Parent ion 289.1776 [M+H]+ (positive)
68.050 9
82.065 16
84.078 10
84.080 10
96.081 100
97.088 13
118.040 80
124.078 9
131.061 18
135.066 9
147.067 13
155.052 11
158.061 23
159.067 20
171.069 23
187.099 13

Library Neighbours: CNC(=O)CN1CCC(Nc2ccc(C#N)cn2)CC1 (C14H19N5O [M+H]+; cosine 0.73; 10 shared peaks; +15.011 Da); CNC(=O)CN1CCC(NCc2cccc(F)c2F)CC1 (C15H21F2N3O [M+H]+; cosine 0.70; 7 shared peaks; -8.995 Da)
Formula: C14H20N6O
Smiles: C(=O)(CN1CCC(Nc2ccc(C#N)c(N)n2)CC1)NC
Name: 2-{4-[(6-amino-5-cyanopyridin-2-yl)amino]piperidin-1-yl}-N-methylacetamide
Instrument: Bruker timsTOF Pro 2
Collision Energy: 60 eV
Ccs: 178.8
